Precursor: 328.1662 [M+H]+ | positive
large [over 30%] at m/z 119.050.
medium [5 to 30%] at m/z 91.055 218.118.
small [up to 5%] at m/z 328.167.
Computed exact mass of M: 327.1583
State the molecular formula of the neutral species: C18H21N3O3
Give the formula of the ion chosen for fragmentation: C18H22N3O3+
Fragmentation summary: 218.118 C13H16NO2+; 119.050 C8H7O+; 91.055 C7H7+
Precursor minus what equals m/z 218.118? C5H6N2O
Putative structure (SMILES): Cc1cccc(C(=O)N2CCOC(C)C2c2nc(C3CC3)no2)c1
Proposed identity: (2R,3S)-3-(3-cyclopropyl-1,2,4-oxadiazol-5-yl)-2-methyl-4-(3-methylbenzoyl)morpholine
Instrument: Bruker timsTOF Pro 2
CE: 20 eV
Collision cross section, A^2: 179.6
